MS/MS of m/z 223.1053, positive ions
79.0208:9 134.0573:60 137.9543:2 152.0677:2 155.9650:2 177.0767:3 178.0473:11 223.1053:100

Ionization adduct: [M+Na]+. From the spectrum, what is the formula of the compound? C9H16N2O3. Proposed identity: 1-(dimethylcarbamoyl)piperidine-3-carboxylic acid. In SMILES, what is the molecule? CN(C)C(=O)N1CCCC(C(=O)O)C1. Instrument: Orbitrap ID-X. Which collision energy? NCE 20.
